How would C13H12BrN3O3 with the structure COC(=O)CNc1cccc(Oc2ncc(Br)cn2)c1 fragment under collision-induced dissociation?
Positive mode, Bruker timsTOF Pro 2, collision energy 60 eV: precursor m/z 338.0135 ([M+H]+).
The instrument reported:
(77.0394,100%)
(78.0345,43%)
(104.0502,66%)
(115.0423,27%)
(117.0573,23%)
(129.0578,31%)
(142.0533,60%)
(143.0605,41%)
(144.0683,43%)
(155.0608,24%)
(156.0676,30%)
(157.0766,59%)
(170.0718,32%)
(171.0560,21%)
(174.9507,36%)
(234.9873,35%)
CCS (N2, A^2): 164.2
